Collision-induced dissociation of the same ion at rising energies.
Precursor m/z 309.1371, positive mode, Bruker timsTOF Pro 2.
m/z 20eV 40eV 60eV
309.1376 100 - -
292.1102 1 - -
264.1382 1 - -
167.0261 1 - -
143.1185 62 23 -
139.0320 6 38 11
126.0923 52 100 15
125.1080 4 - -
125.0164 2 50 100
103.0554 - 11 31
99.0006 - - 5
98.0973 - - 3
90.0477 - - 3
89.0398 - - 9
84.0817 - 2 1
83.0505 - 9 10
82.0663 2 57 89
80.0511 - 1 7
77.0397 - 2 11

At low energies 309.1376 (C16H22ClN2O2+) dominates the spectrum; 125.0164 (C7H6Cl+) does so at high energies.
- Adduct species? [M+H]+
- Exercise: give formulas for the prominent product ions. 143.1185 C7H15N2O+; 139.0320 C8H8Cl+; 126.0923 C7H12NO+; 125.0164 C7H6Cl+; 103.0554 C8H7+; 83.0505 C5H7O+; 82.0663 C5H8N+; 77.0397 C6H5+
- Determine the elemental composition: C16H21ClN2O2
- Which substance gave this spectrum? 2-{1-[3-(4-chlorophenyl)propanoyl]piperidin-4-yl}acetamide
- Structure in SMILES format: NC(=O)CC1CCN(C(=O)CCc2ccc(Cl)cc2)CC1
